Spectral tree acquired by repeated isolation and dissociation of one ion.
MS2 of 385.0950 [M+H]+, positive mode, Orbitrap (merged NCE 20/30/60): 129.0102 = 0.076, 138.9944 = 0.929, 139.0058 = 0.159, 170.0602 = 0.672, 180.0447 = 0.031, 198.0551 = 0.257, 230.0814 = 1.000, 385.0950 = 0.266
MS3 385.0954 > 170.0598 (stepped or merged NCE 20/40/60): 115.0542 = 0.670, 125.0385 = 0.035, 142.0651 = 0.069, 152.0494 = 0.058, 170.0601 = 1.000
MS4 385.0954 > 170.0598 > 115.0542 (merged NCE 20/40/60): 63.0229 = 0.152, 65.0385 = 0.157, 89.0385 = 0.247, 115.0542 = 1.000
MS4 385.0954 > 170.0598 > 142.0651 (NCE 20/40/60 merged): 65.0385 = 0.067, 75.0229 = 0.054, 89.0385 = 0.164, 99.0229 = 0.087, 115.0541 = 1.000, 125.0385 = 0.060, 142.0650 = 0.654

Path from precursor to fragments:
C20H18ClN2O4+ -(C9H10ClNO3)-> C11H8NO+ -(C2HNO)-> C9H7+
C20H18ClN2O4+ -(C9H10ClNO3)-> C11H8NO+ -(CO)-> C10H8N+
Formula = C20H17ClN2O4
Name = Rebamipide methyl ester
Smiles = COC(=O)C(Cc1cc(=O)[nH]c2ccccc12)NC(=O)c1ccc(Cl)cc1
